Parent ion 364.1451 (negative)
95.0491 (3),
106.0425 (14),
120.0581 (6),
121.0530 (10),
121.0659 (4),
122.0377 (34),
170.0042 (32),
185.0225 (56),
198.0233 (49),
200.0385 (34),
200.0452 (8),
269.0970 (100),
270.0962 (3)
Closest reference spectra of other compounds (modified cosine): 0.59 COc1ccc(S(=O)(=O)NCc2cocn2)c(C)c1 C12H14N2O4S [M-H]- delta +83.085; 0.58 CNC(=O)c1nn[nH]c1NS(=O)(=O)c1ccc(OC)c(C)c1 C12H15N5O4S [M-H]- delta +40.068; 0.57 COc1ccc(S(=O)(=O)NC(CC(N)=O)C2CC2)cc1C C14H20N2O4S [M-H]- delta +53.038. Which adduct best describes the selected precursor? [M-H]-. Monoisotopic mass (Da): 365.1522. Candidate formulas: C16H23N5O3S (+0.6 ppm), C10H25F2N5O5S (-5.7 ppm), C14H22F3N5OS (+7.3 ppm); 71 CHNOPSFCl formulas within 10 ppm. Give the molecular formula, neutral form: C16H23N5O3S. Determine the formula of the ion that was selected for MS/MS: C16H22N5O3S-. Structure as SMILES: COc1ccc(S(=O)(=O)N2CCN(Cc3n[nH]c(C)n3)CC2)cc1C. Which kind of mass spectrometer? Bruker timsTOF Pro 2. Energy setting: 40 eV. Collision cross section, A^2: 177.1.
